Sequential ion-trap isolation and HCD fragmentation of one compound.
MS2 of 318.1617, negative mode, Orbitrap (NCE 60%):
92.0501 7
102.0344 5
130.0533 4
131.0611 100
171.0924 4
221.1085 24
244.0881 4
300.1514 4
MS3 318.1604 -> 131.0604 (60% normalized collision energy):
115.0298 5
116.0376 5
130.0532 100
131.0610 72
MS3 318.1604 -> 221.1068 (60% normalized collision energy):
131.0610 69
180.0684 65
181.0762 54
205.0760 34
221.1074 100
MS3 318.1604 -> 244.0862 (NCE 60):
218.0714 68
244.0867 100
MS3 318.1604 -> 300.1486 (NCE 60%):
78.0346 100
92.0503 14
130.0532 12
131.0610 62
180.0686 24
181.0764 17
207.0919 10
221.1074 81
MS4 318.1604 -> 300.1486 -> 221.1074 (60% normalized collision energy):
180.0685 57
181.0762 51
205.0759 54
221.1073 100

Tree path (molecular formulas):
C20H20N3O- -(C12H13NO)-> C8H7N2-
C20H20N3O- -(C5H7NO)-> C15H13N2-
C20H20N3O- -(C4H10O)-> C16H10N3-
C20H20N3O- -(H2O)-> C20H18N3- -(C5H5N)-> C15H13N2-
- Ion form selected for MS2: [M-H]-
- Composition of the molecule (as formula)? C20H21N3O
- SMILES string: c1cccc(C2Nc3ccccc3NC3=C2C(=O)CC(C)(C)C3)n1
